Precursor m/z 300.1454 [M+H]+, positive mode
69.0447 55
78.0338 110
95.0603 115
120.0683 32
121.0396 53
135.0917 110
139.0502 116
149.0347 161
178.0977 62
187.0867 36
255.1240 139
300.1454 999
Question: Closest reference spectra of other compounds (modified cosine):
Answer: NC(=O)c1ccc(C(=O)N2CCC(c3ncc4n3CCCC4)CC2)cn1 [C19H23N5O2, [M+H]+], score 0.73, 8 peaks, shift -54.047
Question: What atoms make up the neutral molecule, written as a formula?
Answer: C15H17N5O2
Question: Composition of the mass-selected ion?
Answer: C15H18N5O2+
Question: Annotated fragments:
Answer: 255.1240 C14H15N4O+, 149.0347 C7H5N2O2+, 95.0603 C5H7N2+
Question: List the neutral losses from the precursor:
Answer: CH3NO (formamide (or NH3 + CO)) to 255.1240
Question: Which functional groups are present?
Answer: amide, pyridine, piperidine, imidazole
Question: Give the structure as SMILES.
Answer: C1C(c2ncc[nH]2)CCCN1C(=O)c1ccc(C(N)=O)nc1
Question: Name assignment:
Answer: 5-[3-(1H-imidazol-2-yl)piperidine-1-carbonyl]pyridine-2-carboxamide
Question: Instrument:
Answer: Orbitrap ID-X, MSn scans merged into one pseudo-MS2
Question: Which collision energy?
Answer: NCE 15/20/40/45/60 merged
